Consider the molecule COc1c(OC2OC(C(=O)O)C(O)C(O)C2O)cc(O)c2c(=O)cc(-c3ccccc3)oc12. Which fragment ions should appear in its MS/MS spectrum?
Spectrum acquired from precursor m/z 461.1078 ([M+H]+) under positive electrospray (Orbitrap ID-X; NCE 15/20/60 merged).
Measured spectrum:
270.0521:94 285.0758:100 461.1082:4
